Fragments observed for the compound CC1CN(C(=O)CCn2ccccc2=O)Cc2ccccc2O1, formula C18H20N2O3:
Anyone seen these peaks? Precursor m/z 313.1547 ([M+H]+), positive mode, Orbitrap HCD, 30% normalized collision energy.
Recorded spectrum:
[218.1177,23] [C13H16NO2+], [164.1069,2] [C10H14NO+], [150.0549,100] [C8H8NO2+],
[112.0757,77] [C6H10NO+], [96.0444,42] [C5H6NO+], [58.0651,5] [C3H8N+],
[55.0179,4] [C3H3O+]
